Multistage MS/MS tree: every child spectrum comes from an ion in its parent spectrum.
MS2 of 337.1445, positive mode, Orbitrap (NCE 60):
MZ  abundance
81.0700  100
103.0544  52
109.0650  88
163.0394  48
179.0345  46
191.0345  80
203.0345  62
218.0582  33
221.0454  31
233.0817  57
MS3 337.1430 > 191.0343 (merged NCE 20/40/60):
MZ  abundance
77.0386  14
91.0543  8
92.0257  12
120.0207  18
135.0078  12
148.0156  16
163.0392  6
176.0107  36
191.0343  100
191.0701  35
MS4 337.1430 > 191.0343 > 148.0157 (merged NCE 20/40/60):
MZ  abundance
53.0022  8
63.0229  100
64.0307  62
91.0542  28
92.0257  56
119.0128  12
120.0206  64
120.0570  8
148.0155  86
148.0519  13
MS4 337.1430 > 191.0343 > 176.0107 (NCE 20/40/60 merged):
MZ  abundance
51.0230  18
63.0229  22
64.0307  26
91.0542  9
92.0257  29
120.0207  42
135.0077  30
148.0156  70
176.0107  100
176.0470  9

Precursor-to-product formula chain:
C21H21O4+ -(C11H14)-> C10H7O4+ -(C2H3O)-> C8H4O3+
C21H21O4+ -(C11H14)-> C10H7O4+ -(CH3)-> C9H4O4+
{"adduct": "[M+H]+", "formula": "C21H20O4", "class": "Flavonoids / Pyranoflavonoids", "smiles": "COc1cc2c(c3c1C(=O)CC(c1ccccc1)O3)C1C(O2)C1(C)C"}
